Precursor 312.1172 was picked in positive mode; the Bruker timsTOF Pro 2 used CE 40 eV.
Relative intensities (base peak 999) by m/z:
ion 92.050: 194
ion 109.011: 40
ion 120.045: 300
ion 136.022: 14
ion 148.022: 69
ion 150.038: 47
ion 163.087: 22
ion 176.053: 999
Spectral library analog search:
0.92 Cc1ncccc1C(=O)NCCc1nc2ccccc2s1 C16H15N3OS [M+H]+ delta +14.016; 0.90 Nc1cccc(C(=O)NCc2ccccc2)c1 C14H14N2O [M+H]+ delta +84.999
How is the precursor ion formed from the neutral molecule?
[M+H]+
Which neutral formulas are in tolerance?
C12H20F2NO4P (+0.4 ppm), C17H17N3OS (+2.2 ppm), C15H19FNO3P (+4.1 ppm); 41 CHNOPSFCl formulas within 10 ppm
Give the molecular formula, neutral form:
C17H17N3OS
Determine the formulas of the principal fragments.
176.053 C10H10NS+; 120.045 C7H6NO+; 92.050 C6H6N+
Compute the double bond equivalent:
11
Enter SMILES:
Cc1ncccc1C(=O)NC(C)Cc1nc2ccccc2s1
